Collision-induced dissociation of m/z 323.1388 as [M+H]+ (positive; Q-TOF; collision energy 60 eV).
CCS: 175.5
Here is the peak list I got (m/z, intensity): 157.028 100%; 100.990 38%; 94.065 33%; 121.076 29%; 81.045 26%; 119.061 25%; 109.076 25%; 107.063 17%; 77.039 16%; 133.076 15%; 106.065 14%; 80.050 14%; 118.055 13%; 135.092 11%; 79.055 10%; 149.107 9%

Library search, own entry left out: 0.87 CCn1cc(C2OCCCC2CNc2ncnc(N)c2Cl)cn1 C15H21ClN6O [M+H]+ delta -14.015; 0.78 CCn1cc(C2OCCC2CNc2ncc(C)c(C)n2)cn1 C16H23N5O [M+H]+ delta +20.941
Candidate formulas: C14H19ClN6O (+2.0 ppm), C9H19ClF4N6 (+6.0 ppm), C13H23ClN2O5 (+6.1 ppm), C9H19FN8O2S (-6.4 ppm); 49 CHNOPSFCl formulas within 10 ppm
Empirical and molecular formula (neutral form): C14H19ClN6O
Annotate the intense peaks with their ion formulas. 157.028 C5H6ClN4+; 121.076 C7H9N2+; 94.065 C6H8N+
Please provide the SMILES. CCn1cc(C2OCCC2CNc2ncnc(N)c2Cl)cn1
